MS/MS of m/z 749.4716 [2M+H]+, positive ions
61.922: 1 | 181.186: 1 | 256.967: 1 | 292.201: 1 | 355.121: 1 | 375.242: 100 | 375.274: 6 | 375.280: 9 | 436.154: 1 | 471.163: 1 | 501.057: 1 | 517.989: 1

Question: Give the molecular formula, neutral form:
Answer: C20H30N4O3
Question: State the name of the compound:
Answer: 5-{3-[3-(ethoxymethyl)piperidin-1-yl]-3-oxopropyl}-1,4,6-trimethyl-1H,2H,3H-pyrazolo[3,4-b]pyridin-3-one
Question: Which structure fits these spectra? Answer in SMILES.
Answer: CCOCC1CCCN(C(=O)CCc2c(C)nc3c(c2C)c(=O)[nH]n3C)C1
Question: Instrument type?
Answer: Bruker timsTOF Pro 2
Question: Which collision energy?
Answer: stepped 20/40/60 eV
Question: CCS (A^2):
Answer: 280.9
